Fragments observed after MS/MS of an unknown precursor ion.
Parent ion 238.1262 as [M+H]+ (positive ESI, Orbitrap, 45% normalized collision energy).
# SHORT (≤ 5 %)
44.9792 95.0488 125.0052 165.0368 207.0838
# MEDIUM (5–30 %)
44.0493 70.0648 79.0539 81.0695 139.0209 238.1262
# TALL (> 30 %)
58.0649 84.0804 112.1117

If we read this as [M+H]+, the neutral should be 238.1262 - 1.0073 = 237.1189 Da.
Even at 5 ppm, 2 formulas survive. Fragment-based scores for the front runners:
C13H19NOS +0.8 ppm, 100%
C10H20FNO2S -4.0 ppm, 88%
Selected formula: C13H19NOS (error +0.8 ppm, RDBE 5).
The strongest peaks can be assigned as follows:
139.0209 C7H7OS+, loss of C6H13N
112.1117 C7H14N+, loss of C6H6OS
84.0804 C5H10N+, loss of C8H10OS
58.0649 C3H8N+, loss of C10H12OS
44.0493 C2H6N+, loss of C11H14OS
Portions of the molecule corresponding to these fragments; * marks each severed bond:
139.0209 *CSc1ccc(O)cc1
112.1117 *CCC1CCCN1C
84.0804 *C1CCCN1C
58.0649 *CCN(*)C
Into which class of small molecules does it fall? Thioethers / Aryl thioethers
Annotation: CN1CCCC1CCSc1ccc(O)cc1, C13H19NOS
